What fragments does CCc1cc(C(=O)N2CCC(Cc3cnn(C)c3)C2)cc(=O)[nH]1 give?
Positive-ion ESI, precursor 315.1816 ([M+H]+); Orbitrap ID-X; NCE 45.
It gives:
315.1822 / 5 C17H23N4O2+
166.1342 / 3 C9H16N3+
150.0551 / 100 C8H8NO2+
149.1076 / 3 C9H13N2+
122.0602 / 50 C7H8NO+
95.0604 / 17 C5H7N2+
94.0652 / 14 C6H8N+
79.0543 / 37
